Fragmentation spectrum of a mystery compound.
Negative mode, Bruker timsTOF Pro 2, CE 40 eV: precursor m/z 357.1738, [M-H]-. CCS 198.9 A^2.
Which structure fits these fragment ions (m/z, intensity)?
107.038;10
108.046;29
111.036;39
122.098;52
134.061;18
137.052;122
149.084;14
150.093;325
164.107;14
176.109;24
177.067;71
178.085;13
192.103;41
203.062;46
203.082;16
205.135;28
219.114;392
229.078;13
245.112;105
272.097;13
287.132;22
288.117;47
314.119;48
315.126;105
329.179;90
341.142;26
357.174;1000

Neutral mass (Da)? 358.1805
Which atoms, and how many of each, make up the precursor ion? C19H22FN4O2-
Annotated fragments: 329.179 C18H22FN4O-, 315.126 C16H16FN4O2-, 314.119 C16H15FN4O2-, 219.114 C12H15N2O2-, 192.103 C11H14NO2-, 177.067 C9H9N2O2-, 150.093 C9H12NO-, 137.052 C7H6FN2-
Can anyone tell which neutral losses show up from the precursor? CO (carbon monoxide) to 329.179, C3H6 (propene) to 315.126
Formula: C19H23FN4O2
Present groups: amide, pyridine, piperazine, aryl fluoride
Identify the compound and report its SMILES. CC(C)Cc1cc(C(=O)N2CCN(c3ccc(F)cn3)CC2)cc(O)n1
Compound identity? 4-[4-(5-fluoropyridin-2-yl)piperazine-1-carbonyl]-6-(2-methylpropyl)pyridin-2-ol
